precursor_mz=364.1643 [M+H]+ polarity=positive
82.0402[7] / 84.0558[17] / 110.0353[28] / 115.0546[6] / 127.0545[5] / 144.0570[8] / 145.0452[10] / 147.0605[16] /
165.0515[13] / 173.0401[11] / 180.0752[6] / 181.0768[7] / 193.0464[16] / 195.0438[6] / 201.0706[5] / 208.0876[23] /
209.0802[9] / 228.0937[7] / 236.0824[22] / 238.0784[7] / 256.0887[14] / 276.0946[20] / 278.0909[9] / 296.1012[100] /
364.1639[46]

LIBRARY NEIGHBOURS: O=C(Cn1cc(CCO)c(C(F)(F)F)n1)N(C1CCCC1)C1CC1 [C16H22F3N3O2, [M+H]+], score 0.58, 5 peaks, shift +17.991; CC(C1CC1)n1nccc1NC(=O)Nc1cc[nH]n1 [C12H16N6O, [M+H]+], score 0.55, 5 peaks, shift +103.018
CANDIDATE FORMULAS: C13H25N5O5S (-1.7 ppm), C19H23F2N3S (-2.9 ppm), C19H20F3N3O (+3.2 ppm), C14H29ClF2NO3P (+7.9 ppm); 69 CHNOPSFCl formulas within 10 ppm
FORMULA: C19H20F3N3O
PRECURSOR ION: C19H21F3N3O+
SMILES: O=C(Nc1ccnn1C1CCCC1)C1CC1c1ccccc1C(F)(F)F
INSTRUMENT: Bruker timsTOF Pro 2
COLLISION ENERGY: stepped 20/40/60 eV
CCS: 180.8
